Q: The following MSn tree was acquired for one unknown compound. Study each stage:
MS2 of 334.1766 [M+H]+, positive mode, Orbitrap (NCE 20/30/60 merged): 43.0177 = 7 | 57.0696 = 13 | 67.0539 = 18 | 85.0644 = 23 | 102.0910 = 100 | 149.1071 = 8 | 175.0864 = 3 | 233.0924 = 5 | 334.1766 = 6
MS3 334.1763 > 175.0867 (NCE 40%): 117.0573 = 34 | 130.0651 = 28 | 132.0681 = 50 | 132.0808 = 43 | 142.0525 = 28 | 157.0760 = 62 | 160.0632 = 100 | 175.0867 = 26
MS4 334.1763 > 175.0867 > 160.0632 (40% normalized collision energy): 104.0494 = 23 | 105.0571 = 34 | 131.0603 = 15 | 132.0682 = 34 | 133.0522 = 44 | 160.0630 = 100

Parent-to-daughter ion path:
C17H24N3O4+ -(C7H13NO3)-> C10H11N2O+ -(CH3)-> C9H8N2O+
{"formula": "C17H23N3O4", "smiles": "O=C(Nc1ccc2c(c1)CN(C(=O)OC)CC2)NC1CCOCC1"}
